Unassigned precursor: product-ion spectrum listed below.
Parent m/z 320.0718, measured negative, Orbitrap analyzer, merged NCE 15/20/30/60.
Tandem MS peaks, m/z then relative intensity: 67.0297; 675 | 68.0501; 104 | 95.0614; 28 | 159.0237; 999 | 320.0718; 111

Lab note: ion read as [M-H]-, so M = 320.0718 + 1.0073 = 321.0791 Da.
formula_candidates=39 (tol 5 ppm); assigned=C14H15N3O4S; error=+2.3 ppm; rdbe=9
Given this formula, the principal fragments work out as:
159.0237 C5H7N2O2S-, loss of C9H7NO2
67.0297 C3H3N2-, loss of C11H11NO4S
Annotation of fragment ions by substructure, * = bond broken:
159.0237 *S(=O)(=O)c1ccnn1CC
67.0297 *c1ccnn1*
What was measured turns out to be CCn1nccc1S(=O)(=O)N1c2ccccc2CC1C(=O)O, i.e. C14H15N3O4S.
